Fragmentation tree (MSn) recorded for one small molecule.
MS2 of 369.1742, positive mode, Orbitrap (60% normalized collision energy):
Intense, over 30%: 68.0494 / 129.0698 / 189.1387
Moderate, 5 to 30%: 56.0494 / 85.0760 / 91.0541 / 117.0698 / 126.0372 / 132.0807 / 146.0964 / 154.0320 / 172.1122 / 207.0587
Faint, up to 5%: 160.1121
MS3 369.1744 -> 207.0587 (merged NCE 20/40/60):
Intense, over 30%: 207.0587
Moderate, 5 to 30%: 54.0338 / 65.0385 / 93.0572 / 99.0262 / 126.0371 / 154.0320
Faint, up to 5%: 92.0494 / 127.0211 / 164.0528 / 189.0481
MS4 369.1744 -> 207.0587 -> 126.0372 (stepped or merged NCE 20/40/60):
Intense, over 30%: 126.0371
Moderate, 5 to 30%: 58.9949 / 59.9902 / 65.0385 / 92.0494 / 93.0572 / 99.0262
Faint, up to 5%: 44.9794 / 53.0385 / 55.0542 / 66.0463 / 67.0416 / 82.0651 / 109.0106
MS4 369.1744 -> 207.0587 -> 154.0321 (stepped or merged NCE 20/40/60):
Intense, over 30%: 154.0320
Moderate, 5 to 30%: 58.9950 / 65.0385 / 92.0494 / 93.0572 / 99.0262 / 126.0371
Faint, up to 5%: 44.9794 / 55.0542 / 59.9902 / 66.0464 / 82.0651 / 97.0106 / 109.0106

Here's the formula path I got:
C20H25N4OS+ -(C10H14N2)-> C10H11N2OS+ -(C3H3N)-> C7H8NOS+
{"adduct": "[M+H]+", "formula": "C20H24N4OS", "smiles": "Cc1sc2nc(C(C)N3CC(N)C(c4ccccc4)C3)[nH]c(=O)c2c1C"}
